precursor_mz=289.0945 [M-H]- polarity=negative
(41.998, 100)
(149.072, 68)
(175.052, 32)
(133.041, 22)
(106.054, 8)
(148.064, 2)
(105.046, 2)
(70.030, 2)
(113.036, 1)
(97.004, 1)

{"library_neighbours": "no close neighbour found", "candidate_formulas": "C13H14N4O4 (+0.9 ppm), C10H18ClF3N2O2 (+3.1 ppm), C8H15ClN8O2 (+3.9 ppm), C9H21F2N2O2PS (-4.0 ppm), C15H21Cl2F (+4.6 ppm); 19 CHNOPSFCl formulas within 5 ppm", "formula": "C13H14N4O4", "precursor_ion": "C13H13N4O4-", "groups": "amide; imide; urea; benzene ring", "smiles": "CC(=O)Nc1ccc(NC(=O)CN2CC(=O)NC2=O)cc1", "instrument": "Orbitrap ID-X", "collision_energy": "NCE 60%"}
